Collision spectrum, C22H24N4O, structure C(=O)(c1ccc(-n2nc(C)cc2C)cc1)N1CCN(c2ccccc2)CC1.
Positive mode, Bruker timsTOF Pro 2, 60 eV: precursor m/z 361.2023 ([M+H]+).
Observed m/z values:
- high, 30-100%: 103.055; 130.066; 171.092; 199.087
- mid, 5-30%: 77.039; 91.055; 104.052; 117.058; 118.065; 119.073; 120.081; 127.055; 144.081; 155.062; 156.068; 169.077; 170.084; 172.099
CCS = 204.5
